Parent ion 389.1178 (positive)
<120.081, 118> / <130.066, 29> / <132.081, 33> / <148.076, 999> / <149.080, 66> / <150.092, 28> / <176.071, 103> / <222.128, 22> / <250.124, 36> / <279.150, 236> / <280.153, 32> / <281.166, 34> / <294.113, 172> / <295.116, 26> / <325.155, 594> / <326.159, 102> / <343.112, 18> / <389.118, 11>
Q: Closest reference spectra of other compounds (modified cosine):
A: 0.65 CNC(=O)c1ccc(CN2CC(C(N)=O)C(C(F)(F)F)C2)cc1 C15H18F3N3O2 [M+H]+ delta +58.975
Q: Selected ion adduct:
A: [M+H]+
Q: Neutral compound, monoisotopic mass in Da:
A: 388.1093
Q: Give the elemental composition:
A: C19H20N2O5S
Q: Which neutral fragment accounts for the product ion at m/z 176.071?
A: C9H11NO3S
Q: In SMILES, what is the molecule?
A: CNC(=O)c1ccc(CS(=O)(=O)N2CCc3ccccc3C2C(=O)O)cc1
Q: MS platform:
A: Bruker timsTOF Pro 2
Q: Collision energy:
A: 20 eV
